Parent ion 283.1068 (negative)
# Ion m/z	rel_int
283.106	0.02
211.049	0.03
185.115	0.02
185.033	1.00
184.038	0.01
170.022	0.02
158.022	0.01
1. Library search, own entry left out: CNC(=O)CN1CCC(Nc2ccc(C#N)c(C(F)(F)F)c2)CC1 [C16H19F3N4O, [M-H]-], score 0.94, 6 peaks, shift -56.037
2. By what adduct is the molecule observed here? [M-H]-
3. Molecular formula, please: C14H15F3N2O
4. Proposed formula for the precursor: C14H14F3N2O-
5. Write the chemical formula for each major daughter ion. 185.033 C8H4F3N2-
6. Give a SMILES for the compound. N#Cc1ccc(NC2CCCC(O)C2)cc1C(F)(F)F
7. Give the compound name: 4-[(3-hydroxycyclohexyl)amino]-2-(trifluoromethyl)benzonitrile
8. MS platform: Bruker timsTOF Pro 2
9. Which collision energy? 40 eV
10. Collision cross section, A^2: 161.6
